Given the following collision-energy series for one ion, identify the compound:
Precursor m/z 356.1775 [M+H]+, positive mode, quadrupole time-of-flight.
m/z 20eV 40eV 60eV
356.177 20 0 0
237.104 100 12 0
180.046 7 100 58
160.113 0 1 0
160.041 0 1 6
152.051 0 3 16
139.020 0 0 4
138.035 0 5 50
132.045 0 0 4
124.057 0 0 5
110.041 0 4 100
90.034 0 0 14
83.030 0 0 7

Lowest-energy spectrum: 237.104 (C12H14FN2O2+) on top. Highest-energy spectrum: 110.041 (C6H5FN+) on top.
{"formula": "C20H22FN3O2", "smiles": "CC(=O)Nc1cc(C(=O)NCC(C)N2CCc3ccccc32)ccc1F"}
